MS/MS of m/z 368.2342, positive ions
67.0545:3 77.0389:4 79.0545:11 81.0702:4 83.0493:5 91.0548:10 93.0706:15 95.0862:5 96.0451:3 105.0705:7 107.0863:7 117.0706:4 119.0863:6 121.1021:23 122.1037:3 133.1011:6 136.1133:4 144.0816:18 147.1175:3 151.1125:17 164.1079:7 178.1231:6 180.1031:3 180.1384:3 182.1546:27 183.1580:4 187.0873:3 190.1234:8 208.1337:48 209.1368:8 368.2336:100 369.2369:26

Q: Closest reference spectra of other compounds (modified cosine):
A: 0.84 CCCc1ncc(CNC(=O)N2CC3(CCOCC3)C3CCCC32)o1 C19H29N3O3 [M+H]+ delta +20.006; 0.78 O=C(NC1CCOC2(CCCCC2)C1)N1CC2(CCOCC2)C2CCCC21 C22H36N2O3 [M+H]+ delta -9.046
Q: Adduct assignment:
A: [M+H]+
Q: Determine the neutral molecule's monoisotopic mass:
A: 367.2260
Q: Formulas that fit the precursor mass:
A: C22H29N3O2 (+2.6 ppm), C16H31F2N3O4 (-3.6 ppm), C12H27F2N9O2 (+3.7 ppm), C17H30ClN7 (+4.9 ppm), C15H34N3O5P (+9.0 ppm); 32 CHNOPSFCl formulas within 10 ppm
Q: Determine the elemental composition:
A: C22H29N3O2
Q: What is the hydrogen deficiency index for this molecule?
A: 10
Q: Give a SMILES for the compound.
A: O=C(NCCc1cccc2[nH]ccc12)N1CC2(CCOCC2)C2CCCC21
Q: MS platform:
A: Bruker timsTOF Pro 2
Q: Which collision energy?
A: 20/40/60 eV combined
Q: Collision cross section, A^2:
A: 186.5
